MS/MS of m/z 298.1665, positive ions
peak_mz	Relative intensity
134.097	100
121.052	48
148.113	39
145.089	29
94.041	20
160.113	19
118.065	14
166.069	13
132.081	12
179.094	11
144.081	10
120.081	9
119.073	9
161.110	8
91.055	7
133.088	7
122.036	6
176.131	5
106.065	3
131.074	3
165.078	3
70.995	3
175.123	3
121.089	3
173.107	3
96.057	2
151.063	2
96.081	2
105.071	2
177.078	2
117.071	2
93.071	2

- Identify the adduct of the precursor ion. [M+H]+
- MolecularFormula: C16H19N5O
- How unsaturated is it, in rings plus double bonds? 10
- Annotated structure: CC1CN(C)c2ccccc2CN1C(=O)c1nccnc1N
- Compound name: 3-(1,3-dimethyl-2,3,4,5-tetrahydro-1H-1,4-benzodiazepine-4-carbonyl)pyrazin-2-amine
- Instrument: Bruker timsTOF Pro 2
- Which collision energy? 40 eV
- Collision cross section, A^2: 170.8
